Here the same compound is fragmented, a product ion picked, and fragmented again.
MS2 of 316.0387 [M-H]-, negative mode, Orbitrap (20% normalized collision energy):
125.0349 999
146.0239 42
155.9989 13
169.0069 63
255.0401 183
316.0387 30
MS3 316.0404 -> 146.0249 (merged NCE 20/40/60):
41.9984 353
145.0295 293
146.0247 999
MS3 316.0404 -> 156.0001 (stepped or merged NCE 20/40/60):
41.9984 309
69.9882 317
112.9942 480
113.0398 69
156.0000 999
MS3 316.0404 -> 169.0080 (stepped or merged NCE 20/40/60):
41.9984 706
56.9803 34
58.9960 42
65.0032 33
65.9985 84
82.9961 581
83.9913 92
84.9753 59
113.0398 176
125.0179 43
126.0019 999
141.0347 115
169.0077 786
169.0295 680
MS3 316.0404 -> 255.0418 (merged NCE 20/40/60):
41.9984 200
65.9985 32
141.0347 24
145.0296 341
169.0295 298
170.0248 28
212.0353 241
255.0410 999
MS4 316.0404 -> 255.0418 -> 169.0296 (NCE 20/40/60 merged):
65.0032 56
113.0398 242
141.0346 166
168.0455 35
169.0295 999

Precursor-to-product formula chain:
C14H10N3O4S- -(C6H6N2O2S)-> C8H4NO2-
C14H10N3O4S- -(C9H6NO2)-> C5H4N2O2S-
C14H10N3O4S- -(C8H5NO2)-> C6H5N2O2S-
C14H10N3O4S- -(CH3NS)-> C13H7N2O4-
1. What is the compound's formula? C14H11N3O4S
2. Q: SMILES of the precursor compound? O=C1c2ccccc2C(=O)N1CSCc1cc(=O)[nH]c(=O)[nH]1
